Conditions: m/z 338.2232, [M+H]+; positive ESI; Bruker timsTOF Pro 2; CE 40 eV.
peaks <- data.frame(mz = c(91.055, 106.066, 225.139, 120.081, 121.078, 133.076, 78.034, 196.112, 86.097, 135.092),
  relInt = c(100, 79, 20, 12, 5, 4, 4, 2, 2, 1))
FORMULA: C21H27N3O
GROUPS: amide, tertiary amine, benzene ring, pyridine
SMILES: CC(c1ccccn1)N(CC(=O)NC1CCCC1)Cc1ccccc1
